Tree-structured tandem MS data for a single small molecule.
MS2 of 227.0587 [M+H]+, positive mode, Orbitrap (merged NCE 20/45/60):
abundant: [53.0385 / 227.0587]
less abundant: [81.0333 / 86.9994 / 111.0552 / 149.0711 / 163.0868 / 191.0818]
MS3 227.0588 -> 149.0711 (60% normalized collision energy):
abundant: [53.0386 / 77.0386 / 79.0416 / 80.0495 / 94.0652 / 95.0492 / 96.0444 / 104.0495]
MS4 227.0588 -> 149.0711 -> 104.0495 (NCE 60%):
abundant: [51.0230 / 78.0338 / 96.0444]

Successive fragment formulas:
C10H12ClN2O2+ -(C2H3ClO)-> C8H9N2O+ -(CH3NO)-> C7H6N+
Formula:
C10H11ClN2O2
Putative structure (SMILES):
Cc1c(C)n2c(CCl)c(C)c(=O)n2c1=O
What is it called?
Monochlorobimane
